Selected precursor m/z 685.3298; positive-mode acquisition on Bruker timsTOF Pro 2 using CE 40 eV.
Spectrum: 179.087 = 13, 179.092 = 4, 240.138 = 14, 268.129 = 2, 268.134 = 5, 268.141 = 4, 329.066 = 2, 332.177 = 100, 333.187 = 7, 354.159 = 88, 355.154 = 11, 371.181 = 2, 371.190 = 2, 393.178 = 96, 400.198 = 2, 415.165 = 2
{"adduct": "[2M+Na]+", "formula": "C18H22FN3O2", "fragments": "354.159 C18H22FN3NaO2+", "smiles": "Cc1cc(C)n(CC(=O)NC(c2ccc(F)cc2)C2CCCO2)n1"}
